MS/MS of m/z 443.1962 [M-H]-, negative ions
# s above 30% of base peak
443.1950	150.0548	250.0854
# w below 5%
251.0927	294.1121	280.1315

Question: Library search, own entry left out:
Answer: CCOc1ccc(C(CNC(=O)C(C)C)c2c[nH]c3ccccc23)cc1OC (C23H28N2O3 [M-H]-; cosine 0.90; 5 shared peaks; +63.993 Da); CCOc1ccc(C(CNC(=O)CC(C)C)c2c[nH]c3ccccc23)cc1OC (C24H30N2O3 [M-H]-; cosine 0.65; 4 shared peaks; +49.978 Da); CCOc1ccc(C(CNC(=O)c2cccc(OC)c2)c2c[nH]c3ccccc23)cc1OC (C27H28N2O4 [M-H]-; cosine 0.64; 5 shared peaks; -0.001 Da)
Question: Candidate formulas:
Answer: C21H39Cl2FO2S (+0.7 ppm), C27H28N2O4 (-3.2 ppm), C16H34Cl2N6O4 (+3.6 ppm), C23H32N4OS2 (+3.9 ppm), C16H33FN4O7S (-4.3 ppm); 79 CHNOPSFCl formulas within 5 ppm
Question: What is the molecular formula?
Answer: C27H28N2O4
Question: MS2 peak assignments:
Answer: 251.0927 C16H13NO2-; 250.0854 C16H12NO2-; 150.0548 C8H8NO2-
Question: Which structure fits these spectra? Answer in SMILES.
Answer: CCOc1ccc(C(CNC(=O)c2ccc(OC)cc2)c2c[nH]c3ccccc23)cc1OC
Question: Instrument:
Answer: Orbitrap ID-X
Question: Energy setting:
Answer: NCE 20
